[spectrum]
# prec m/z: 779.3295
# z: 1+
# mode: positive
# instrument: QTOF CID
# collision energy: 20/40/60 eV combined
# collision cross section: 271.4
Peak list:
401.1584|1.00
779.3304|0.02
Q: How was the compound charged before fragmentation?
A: [2M+Na]+
Q: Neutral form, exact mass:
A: 378.1692
Q: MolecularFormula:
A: C21H22N4O3
